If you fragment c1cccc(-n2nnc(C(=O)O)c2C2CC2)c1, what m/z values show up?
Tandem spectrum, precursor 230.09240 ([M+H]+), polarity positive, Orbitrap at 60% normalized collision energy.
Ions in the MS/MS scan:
53.03835,89 / 77.03830,252 C6H5+ / 95.04889,962 / 105.04451,224 / 115.05407,70 / 128.04974,75 / 128.06187,560 / 129.06973,127 / 144.08070,1000 / 145.06476,108 / 154.06509,209 / 155.06023,67 C10H7N2+
